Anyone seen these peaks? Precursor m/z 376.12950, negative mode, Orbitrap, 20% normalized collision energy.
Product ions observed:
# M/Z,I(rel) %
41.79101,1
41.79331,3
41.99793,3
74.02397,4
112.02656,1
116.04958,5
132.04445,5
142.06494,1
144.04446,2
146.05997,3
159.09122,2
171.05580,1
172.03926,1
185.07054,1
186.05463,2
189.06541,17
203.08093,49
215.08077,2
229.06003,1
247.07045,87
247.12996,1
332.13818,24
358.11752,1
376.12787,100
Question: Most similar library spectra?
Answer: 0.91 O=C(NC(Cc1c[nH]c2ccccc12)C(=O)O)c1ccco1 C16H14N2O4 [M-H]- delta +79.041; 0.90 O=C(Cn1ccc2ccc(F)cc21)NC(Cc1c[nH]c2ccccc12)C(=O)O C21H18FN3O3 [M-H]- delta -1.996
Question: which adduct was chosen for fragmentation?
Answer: [M-H]-
Question: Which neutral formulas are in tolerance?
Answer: C13H29ClNO7P (-0.6 ppm), C12H25ClFN3O7 (+0.7 ppm), C21H19N3O4 (-2.1 ppm), C12H27NO10S (+3.2 ppm); 51 CHNOPSFCl formulas within 5 ppm
Question: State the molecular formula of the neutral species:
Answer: C21H19N3O4
Question: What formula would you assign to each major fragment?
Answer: 332.13818 C20H18N3O2-; 247.07045 C12H11N2O4-; 203.08093 C11H11N2O2-; 189.06541 C10H9N2O2-; 132.04445 C8H6NO-; 116.04958 C8H6N-; 74.02397 C2H4NO2-; 41.99793 CNO-
Question: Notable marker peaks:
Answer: 74.02397 = glycinate, 41.99793 = cyanate
Question: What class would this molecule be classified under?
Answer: Amino acids, peptides, and analogues
Question: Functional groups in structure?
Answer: carboxylic acid, amide, lactam, benzene ring, indole
Question: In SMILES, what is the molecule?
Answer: OC(=O)C(Cc1c[nH]c2ccccc12)NC(=O)CN1Cc2ccccc2C1=O
